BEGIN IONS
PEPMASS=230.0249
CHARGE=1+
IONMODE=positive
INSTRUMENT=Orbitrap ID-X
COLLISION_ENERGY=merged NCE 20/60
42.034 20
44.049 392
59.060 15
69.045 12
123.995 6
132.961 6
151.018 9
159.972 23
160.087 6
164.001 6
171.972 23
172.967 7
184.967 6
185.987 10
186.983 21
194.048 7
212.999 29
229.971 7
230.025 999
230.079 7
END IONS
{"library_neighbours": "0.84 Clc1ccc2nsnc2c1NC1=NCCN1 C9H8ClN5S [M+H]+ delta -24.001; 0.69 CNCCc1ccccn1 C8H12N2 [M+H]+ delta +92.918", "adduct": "[M+H]+", "candidate_formulas": "C12H4FNO3 (+0.4 ppm), C9H9Cl2N3 (+1.2 ppm), C10H6F3NS (+1.4 ppm), C7H7F4NOS (-3.6 ppm), C9H5F2NO4 (-4.5 ppm); 12 CHNOPSFCl formulas within 5 ppm", "formula": "C9H9Cl2N3", "precursor_ion": "C9H10Cl2N3+", "fragments": "44.049 C2H6N+", "class": "Halobenzenes", "smiles": "Clc1cccc(Cl)c1NC1=NCCN1", "name": "clonidine"}
